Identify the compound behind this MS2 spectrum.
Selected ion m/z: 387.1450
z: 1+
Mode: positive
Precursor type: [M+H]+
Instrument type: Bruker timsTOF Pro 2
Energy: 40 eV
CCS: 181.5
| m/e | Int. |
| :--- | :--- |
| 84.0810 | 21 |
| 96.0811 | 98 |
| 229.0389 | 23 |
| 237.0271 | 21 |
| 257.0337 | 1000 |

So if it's [M+H]+, the molecule itself is 387.1450 - 1.0073 = 386.1377 Da.
Formula: C17H18F4N4O2, +2.9 ppm, RDBE 9 (one of 129 candidates at 10 ppm).
Main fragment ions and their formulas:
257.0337 C11H5F4N2O+, loss of C6H14N2O
96.0811 C6H10N+, loss of C11H9F4N3O2
Fragment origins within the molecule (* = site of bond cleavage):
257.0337 *C(=O)c1cnn(-c2ccccc2F)c1C(F)(F)F
All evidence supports C17H18F4N4O2 with the connectivity NCC1(O)CCN(C(=O)c2cnn(-c3ccccc3F)c2C(F)(F)F)CC1.
